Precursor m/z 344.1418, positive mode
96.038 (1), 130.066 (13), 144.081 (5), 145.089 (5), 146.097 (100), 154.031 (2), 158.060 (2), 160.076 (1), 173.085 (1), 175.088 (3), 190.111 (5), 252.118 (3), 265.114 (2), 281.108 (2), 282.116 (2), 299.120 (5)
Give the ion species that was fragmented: [M+H]+. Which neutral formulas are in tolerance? C18H18FN3O3 (+3.8 ppm), C15H23Cl2N5 (+4.3 ppm), C12H27Cl2N5S (-5.5 ppm); 59 CHNOPSFCl formulas within 10 ppm. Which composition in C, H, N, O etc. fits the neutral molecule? C18H18FN3O3. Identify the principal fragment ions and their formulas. 299.120 C17H16FN2O2+, 145.089 C10H11N+. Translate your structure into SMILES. CC1CC(C(N)=O)c2ccccc2N1Cc1c(F)cccc1[N+](=O)[O-]. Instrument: Bruker timsTOF Pro 2. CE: 40 eV. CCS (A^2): 170.1.
